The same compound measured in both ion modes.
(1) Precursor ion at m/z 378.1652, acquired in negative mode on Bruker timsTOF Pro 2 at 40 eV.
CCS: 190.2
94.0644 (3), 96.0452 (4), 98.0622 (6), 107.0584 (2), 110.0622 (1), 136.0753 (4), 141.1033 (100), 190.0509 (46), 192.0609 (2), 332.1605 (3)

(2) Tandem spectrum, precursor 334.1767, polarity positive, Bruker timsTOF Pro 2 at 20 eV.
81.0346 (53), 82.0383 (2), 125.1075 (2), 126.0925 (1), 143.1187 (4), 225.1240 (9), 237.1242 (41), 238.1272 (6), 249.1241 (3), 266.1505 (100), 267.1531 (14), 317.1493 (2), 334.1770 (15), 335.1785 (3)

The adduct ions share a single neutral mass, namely 333.1670 from 378.1652 as [M+HCOO]-, 333.1694 from 334.1767 as [M+H]+.
Formula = C17H23N3O4
Fragments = from the [M+HCOO]- precursor, 190.0509 C10H8NO3-, 141.1033 C7H13N2O-, 136.0753 C8H10NO-, 98.0622 C5H8NO-, 96.0452 C5H6NO-
Smiles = CC1CCC(C(N)=O)CN1C(=O)C1CC(=O)N(Cc2ccco2)C1
